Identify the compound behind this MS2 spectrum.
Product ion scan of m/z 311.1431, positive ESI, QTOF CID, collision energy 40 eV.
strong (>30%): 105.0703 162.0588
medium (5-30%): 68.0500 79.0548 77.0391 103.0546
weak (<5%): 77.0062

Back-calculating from [M+H]+, 311.1431 - 1.0073 yields a neutral mass of 310.1358 Da.
Formula: C15H22N2O3S, +2.3 ppm, RDBE 6 (one of 35 candidates at 10 ppm).
Working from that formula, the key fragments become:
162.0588 C6H12NO2S+, loss of C9H11NO
105.0703 C8H9+, loss of C7H14N2O3S
103.0546 C8H7+, loss of C7H16N2O3S
79.0548 C6H7+, loss of C9H16N2O3S
77.0391 C6H5+, loss of C9H18N2O3S; phenyl
68.0500 C4H6N+, loss of C11H17NO3S
Cleaved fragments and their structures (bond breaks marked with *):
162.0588 *CN1CC(S(=O)(=O)CC)C1
105.0703 *Cc1cccc(C)c1
103.0546 *Cc1cccc(C)c1
79.0548 *c1cccc(*)c1
Formula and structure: C15H22N2O3S; CCS(=O)(=O)C1CN(CC(=O)NCc2cccc(C)c2)C1
